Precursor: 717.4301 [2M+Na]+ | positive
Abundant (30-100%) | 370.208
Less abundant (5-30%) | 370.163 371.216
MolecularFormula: C19H29N3O3
Which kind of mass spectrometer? Bruker timsTOF Pro 2
Which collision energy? 60 eV
CCS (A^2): 276.5
